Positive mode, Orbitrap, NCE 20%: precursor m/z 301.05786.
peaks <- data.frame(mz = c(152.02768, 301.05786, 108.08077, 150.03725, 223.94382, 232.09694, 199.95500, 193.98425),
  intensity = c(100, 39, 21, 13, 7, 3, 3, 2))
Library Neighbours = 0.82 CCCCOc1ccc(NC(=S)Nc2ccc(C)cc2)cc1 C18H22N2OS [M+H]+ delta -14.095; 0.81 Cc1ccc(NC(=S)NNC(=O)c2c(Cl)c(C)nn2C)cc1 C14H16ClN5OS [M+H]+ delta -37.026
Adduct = [M+H]+
Formula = C14H12N4S2
Precursor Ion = C14H13N4S2+
Fragments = 152.02768 C6H6N3S+; 150.03725 C8H8NS+; 108.08077 C7H10N+
Name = 1-(2,1,3-benzothiadiazol-5-yl)-3-(4-methylphenyl)thiourea
Smiles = n1snc2cc(NC(=S)Nc3ccc(C)cc3)ccc12
